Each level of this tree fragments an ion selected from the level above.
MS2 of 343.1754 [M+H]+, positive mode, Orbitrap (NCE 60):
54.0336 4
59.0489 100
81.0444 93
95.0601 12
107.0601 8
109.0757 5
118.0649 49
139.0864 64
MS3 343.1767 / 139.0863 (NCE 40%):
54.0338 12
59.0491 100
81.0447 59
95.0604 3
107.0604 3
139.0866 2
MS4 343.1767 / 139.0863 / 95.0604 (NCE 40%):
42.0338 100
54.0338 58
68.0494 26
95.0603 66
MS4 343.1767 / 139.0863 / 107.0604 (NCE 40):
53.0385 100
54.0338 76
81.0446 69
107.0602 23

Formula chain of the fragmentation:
C18H23N4O3+, minus C11H12N2O2 gives C7H11N2O+, minus C2H4O gives C5H7N2+
C18H23N4O3+, minus C11H12N2O2 gives C7H11N2O+, minus CH4O gives C6H7N2+
Chemical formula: C18H22N4O3
Predicted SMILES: COCCn1cc(CNC(=O)C2Cc3ccccc3N2C(C)=O)cn1
